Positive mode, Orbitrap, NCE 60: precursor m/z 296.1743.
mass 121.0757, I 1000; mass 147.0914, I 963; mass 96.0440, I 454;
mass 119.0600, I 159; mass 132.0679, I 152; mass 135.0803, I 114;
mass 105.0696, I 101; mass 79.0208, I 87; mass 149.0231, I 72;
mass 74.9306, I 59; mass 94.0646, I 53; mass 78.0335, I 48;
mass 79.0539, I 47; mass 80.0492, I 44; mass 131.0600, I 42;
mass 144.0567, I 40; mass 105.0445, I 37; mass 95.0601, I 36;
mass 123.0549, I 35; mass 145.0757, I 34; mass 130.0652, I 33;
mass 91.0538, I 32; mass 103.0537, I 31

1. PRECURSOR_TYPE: [M+H-H2O]+
2. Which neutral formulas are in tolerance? C13H23F4N3O (-0.4 ppm), C11H28FN5S2 (+1.8 ppm), C11H28N3O5P (+3.0 ppm), C16H22F3N3 (+3.2 ppm), C18H23N3O2 (-4.6 ppm); 14 CHNOPSFCl formulas within 5 ppm
3. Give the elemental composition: C18H23N3O2
4. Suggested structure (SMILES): COc1ccc(C(O)CN2CCN(c3ccccn3)CC2)cc1
5. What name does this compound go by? 1-(4-METHOXYPHENYL)-2-[4-(PYRIDIN-2-YL)PIPERAZIN-1-YL]ETHAN-1-OL
